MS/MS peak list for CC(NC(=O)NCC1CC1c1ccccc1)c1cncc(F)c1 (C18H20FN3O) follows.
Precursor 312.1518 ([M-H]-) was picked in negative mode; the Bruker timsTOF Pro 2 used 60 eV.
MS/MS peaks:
76.019 19%, 96.025 100%, 150.023 5%
CCS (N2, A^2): 178.4
